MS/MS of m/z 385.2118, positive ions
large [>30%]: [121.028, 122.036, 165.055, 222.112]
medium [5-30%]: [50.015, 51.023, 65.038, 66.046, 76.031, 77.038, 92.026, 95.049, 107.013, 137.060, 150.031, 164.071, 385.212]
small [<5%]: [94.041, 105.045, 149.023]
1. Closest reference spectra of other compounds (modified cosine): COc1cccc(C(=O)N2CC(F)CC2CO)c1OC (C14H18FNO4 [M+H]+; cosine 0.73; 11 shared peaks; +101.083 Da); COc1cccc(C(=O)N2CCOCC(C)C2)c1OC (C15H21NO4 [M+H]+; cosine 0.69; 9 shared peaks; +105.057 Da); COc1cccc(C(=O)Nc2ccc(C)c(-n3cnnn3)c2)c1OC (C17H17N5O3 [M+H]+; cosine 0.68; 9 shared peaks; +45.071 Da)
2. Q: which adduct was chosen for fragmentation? [M+H]+
3. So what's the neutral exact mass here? 384.2049
4. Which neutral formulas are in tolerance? C22H28N2O4 (-1.0 ppm), C18H32F3O3P (+1.1 ppm), C13H30FN6O4P (-1.3 ppm), C15H28N8O2S (-2.8 ppm); 30 CHNOPSFCl formulas within 5 ppm
5. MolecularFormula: C22H28N2O4
6. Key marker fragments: 77.038 = phenyl
7. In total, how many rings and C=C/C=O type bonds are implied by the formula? 10
8. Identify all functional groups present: amide; methoxy; tertiary amine; benzene ring; morpholine
9. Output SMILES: COc1cccc(C(=O)NCCCN2CCOC(c3ccccc3)C2)c1OC
10. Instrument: Orbitrap ID-X, MSn scans merged into one pseudo-MS2
11. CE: merged NCE 20/30/40/45/60
